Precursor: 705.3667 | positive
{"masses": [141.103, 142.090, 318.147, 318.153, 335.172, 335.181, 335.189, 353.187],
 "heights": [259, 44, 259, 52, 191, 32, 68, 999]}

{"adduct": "[2M+H]+", "formula": "C21H24N2O3", "smiles": "NC(=O)CC1(O)CCCN(C(=O)Cc2ccc(-c3ccccc3)cc2)C1", "instrument": "Bruker timsTOF Pro 2", "collision_energy": "40 eV", "ccs": "272.6"}
